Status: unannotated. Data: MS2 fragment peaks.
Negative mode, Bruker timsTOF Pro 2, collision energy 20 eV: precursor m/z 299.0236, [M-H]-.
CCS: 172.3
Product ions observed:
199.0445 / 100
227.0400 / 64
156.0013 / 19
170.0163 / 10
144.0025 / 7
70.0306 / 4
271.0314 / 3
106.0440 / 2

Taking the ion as [M-H]-, the neutral mass is 299.0236 + 1.0073 = 300.0309 Da.
72 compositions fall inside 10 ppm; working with C12H10ClFN2O4 (-1.5 ppm; RDBE 8).
What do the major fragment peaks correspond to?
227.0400 C10H9ClFN2O-, loss of C2O3
199.0445 C9H9ClFN2-, loss of C3O4
170.0163 C8H6ClFN-, loss of C4H3NO4
156.0013 C7H4ClFN-, loss of C5H5NO4
144.0025 C6H4ClFN-, loss of C6H5NO4
Annotated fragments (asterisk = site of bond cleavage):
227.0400 *NC1CCN(c2ccc(Cl)c(F)c2)C1=O
170.0163 *CCN(*)c1ccc(Cl)c(F)c1
156.0013 *CN(*)c1ccc(Cl)c(F)c1
144.0025 *N(*)c1ccc(Cl)c(F)c1
ID: O=C(O)C(=O)NC1CCN(c2ccc(Cl)c(F)c2)C1=O  FORMULA: C12H10ClFN2O4
